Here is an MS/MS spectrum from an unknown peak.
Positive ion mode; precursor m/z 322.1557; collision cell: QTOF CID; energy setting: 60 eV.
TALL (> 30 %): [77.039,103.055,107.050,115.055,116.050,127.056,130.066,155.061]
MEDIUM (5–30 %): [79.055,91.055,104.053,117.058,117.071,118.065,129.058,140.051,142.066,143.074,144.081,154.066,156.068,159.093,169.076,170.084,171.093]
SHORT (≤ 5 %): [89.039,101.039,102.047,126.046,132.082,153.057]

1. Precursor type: [M+H]+
2. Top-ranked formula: C19H19N3O2
3. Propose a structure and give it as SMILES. Cn1cc(CNC(=O)Cc2cccc(O)c2)c(-c2ccccc2)n1
